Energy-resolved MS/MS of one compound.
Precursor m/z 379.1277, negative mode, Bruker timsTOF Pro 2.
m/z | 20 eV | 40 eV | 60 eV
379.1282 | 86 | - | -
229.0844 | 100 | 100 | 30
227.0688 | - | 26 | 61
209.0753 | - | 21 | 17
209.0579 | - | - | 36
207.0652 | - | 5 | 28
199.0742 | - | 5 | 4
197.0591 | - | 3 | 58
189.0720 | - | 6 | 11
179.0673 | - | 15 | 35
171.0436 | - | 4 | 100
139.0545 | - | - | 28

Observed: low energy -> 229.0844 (C12H12F3O-) base peak; high energy -> 171.0436 (C9H6F3-) base peak.
{"adduct": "[M-H]-", "fragments": "229.0844 C12H12F3O-; 227.0688 C12H10F3O-; 209.0579 C12H8F3-; 197.0591 C11H8F3-; 189.0720 C12H10FO-; 179.0673 C11H9F2-; 171.0436 C9H6F3-; 139.0545 C11H7-", "formula": "C19H19F3N2O3", "smiles": "COc1ccc(NC(=O)C2(c3cccc(C(F)(F)F)c3)CCOCC2)cn1"}
